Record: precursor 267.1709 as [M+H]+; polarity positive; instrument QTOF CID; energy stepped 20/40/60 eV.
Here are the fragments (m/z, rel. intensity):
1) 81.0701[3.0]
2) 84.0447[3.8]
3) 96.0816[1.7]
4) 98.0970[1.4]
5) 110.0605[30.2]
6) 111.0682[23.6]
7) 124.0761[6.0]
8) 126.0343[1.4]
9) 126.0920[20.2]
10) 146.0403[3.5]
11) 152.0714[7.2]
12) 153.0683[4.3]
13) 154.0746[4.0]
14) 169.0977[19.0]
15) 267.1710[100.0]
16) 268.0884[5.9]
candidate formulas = C11H23FN2O4 (-2.1 ppm), C14H22N2O3 (+2.2 ppm), C8H23N6O2P (+6.1 ppm); 12 CHNOPSFCl formulas within 10 ppm
formula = C14H22N2O3
fragments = 126.0920 C7H12NO+, 111.0682 C6H9NO+, 110.0605 C6H8NO+
rdbe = 5
groups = amide
smiles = CCC1OCCC1NC(=O)c1oc(C(C)C)nc1C
